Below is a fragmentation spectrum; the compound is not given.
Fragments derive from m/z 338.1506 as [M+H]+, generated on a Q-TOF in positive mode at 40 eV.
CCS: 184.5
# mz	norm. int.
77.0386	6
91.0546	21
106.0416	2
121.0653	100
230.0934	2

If [M+H]+ is correct, the neutral compound is 338.1506 - 1.0073 = 337.1433 Da.
Taking C19H19N3O3 from the 49 candidates at 10 ppm (+2.0 ppm error, RDBE 12).
Can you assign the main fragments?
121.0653 C8H9O+, loss of C11H11N3O2
91.0546 C7H7+, loss of C12H13N3O3; benzyl/tropylium
77.0386 C6H5+, loss of C13H15N3O3; phenyl
ID: COc1ccc(-n2ccnc(NCc3cccc(OC)c3)c2=O)cc1  FORMULA: C19H19N3O3
